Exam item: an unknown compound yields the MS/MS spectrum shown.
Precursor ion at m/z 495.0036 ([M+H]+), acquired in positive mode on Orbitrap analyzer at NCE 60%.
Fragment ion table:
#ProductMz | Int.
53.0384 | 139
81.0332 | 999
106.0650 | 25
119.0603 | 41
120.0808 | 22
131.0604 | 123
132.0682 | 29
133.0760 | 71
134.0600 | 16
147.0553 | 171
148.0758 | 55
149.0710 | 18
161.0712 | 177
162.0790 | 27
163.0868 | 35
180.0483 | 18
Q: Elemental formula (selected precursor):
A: C20H20BrN2O4S2+
Q: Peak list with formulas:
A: 161.0712 C9H9N2O+, 148.0758 C9H10NO+, 147.0553 C8H7N2O+, 133.0760 C8H9N2+, 131.0604 C8H7N2+, 119.0603 C7H7N2+, 81.0332 C5H5O+, 53.0384 C4H5+
Q: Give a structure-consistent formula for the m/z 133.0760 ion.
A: C8H9N2+
Q: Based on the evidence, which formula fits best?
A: C20H19BrN2O4S2
Q: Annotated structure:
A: COc1ccc(C=NNS(=O)(=O)c2ccc(Br)cc2)cc1CSCc1ccco1
